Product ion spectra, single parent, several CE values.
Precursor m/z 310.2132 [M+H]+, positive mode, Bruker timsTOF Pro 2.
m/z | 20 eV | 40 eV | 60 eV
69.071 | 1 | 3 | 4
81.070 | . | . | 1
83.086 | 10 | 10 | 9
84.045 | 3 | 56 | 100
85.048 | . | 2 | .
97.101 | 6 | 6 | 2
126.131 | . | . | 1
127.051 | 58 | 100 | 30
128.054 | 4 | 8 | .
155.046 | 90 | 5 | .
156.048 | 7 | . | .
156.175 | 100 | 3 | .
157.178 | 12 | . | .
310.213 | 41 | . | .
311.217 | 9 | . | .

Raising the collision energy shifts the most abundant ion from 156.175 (C10H22N+) to 84.045 (C4H6NO+).
- Annotated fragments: 156.175 C10H22N+, 155.046 C6H7N2O3+, 127.051 C5H7N2O2+, 84.045 C4H6NO+, 83.086 C6H11+
- Formula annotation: C16H27N3O3
- Which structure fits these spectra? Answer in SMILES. C1CC(=O)NC(=O)N1CC(=O)N1CCCC1(CCC)CCC
- Annotated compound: 1-[2-(2,2-dipropylpyrrolidin-1-yl)-2-oxoethyl]-1,3-diazinane-2,4-dione
